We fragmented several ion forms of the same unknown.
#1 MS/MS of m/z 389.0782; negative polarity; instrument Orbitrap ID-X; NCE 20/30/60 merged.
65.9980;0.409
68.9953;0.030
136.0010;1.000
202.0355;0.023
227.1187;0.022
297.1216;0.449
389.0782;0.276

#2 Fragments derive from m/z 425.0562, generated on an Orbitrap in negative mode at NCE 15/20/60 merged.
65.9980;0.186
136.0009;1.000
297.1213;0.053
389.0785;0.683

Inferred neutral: 390.0855 from 389.0782 as [M-H]-; 390.0868 from 425.0562 as [M+Cl]-
Question: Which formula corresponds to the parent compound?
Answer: C16H17F3N2O4S
Question: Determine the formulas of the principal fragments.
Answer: from the [M-H]- precursor, 136.0010 C4HF3NO-; 65.9980 C3NO-
Question: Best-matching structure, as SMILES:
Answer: S(=O)(=O)(NCCC1=CCCCC1)c1ccc(-c2cc(C(F)(F)F)on2)o1
Question: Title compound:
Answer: N-[2-(CYCLOHEX-1-EN-1-YL)ETHYL]-5-[5-(TRIFLUOROMETHYL)-1,2-OXAZOL-3-YL]FURAN-2-SULFONAMIDE
